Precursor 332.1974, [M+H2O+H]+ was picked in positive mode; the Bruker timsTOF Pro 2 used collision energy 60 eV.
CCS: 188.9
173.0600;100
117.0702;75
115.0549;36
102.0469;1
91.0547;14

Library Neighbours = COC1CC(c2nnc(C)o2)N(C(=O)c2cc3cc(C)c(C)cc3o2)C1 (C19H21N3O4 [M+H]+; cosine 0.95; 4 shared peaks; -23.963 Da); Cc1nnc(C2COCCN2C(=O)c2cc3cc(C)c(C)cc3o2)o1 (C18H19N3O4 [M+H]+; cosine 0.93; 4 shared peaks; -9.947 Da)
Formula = C18H23N3O2
Precursor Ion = C18H26N3O3+
Smiles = COc1ccc2c(c1)C(C)CN(C(=O)CCn1cccn1)CC2
